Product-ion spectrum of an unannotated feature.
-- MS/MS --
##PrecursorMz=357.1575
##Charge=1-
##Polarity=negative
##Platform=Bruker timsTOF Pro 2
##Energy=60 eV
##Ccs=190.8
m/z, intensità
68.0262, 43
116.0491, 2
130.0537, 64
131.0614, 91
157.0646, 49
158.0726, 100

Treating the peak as [M-H]- leaves a neutral of 357.1575 + 1.0073 = 358.1648 Da.
Formula: C18H22N4O4, +1.9 ppm, RDBE 10 (one of 66 candidates at 10 ppm).
Major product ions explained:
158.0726 C9H8N3-, loss of C9H13NO4
68.0262 C2H2N3-, loss of C16H19NO4
Fragment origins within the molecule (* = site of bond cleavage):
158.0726 *c1ccc(-n2cncn2)cc1C
68.0262 *n1cncn1
What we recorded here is 3-{1-[2-methyl-4-(1H-1,2,4-triazol-1-yl)phenyl]-N-(oxan-4-yl)formamido}propanoic acid, with formula C18H22N4O4 and SMILES c1(C)cc(-n2cncn2)ccc1C(=O)N(CCC(=O)O)C1CCOCC1.
Remember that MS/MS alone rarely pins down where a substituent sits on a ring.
